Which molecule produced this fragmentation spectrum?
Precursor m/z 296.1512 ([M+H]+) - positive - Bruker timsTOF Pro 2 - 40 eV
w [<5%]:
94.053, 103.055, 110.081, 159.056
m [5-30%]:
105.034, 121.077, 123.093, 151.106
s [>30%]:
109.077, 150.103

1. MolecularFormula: C16H17N5O
2. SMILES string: Cn1cnc2c1CCN(Cc1nnc(-c3ccccc3)o1)C2
